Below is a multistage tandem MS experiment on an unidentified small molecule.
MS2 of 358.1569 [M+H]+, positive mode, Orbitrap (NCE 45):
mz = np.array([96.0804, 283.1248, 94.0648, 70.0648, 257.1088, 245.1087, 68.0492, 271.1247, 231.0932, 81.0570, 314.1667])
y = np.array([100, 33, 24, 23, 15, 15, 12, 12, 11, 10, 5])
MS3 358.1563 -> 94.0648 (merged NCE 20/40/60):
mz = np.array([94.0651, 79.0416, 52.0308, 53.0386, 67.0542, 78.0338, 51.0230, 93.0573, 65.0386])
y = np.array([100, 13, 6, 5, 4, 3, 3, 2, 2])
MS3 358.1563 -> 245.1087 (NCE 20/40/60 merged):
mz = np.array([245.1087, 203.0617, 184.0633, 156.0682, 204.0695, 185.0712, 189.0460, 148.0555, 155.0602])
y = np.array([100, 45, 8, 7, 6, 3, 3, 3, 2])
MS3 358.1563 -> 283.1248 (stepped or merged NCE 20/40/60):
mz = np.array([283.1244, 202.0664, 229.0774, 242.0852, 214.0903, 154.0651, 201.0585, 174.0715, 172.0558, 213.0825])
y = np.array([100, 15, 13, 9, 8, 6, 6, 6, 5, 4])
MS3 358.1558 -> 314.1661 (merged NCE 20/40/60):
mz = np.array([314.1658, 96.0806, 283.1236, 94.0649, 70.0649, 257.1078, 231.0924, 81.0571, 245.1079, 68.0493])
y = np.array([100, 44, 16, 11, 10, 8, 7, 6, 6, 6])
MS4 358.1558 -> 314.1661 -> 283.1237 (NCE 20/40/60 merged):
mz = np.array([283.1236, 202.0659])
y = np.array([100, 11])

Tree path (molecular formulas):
C19H21FN3O3+ -(C13H13FN2O3)-> C6H8N+
C19H21FN3O3+ -(C5H7NO2)-> C14H14FN2O+
C19H21FN3O3+ -(C2H5NO2)-> C17H16FN2O+
C19H21FN3O3+ -(CO2)-> C18H21FN3O+ -(CH5N)-> C17H16FN2O+
Give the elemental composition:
C19H20FN3O3
Can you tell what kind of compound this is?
Quinoline carboxylic acids
Enter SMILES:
C1C2CN(c3cc4c(cc3F)c(=O)c(C(=O)O)cn4C3CC3)C1CN2C
Identify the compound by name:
Danofloxacin
